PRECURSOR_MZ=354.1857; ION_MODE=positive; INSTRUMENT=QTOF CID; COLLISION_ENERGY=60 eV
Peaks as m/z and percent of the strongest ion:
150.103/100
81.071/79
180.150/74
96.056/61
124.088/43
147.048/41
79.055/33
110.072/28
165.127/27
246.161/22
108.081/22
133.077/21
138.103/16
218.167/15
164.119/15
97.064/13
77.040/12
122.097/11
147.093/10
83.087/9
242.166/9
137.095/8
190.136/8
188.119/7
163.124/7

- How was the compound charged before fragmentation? [M+H]+
- Proposed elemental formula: C17H27N3O3S
- What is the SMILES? CC1(C)C(c2cc(NC(=O)CC3CCCS(=O)(=O)C3)[nH]n2)C1(C)C
